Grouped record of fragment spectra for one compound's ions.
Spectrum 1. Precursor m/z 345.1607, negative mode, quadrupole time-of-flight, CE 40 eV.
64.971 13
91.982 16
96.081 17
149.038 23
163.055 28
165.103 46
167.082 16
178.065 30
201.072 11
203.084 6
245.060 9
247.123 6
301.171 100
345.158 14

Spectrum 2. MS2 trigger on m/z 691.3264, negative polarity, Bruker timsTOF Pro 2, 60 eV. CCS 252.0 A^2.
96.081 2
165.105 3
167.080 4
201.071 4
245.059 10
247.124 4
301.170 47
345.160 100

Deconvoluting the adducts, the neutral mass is 346.1680 from 345.1607 as [M-H]-, 346.1668 from 691.3264 as [2M-H]-.
formula	C14H26N4O4S
fragments	from the [M-H]- precursor, 301.171 C13H25N4O2S-; 178.065 C5H12N3O2S-; 165.103 C9H13N2O-; 149.038 C4H9N2O2S-; 96.081 C6H10N-
smiles	C1CC1C(C(=O)O)N1CCN(S(=O)(=O)N2CCN(C)CC2)CC1
